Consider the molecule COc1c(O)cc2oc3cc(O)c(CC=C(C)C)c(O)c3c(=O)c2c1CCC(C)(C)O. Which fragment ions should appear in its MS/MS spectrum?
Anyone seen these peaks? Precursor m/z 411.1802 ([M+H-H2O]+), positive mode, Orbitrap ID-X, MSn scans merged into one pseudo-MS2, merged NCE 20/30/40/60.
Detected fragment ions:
243.066/8
256.037/7
271.061/23
272.069/10
284.032/43
285.041/7
297.041/14
299.056/31
307.061/10
337.107/12
355.117/100
411.181/9
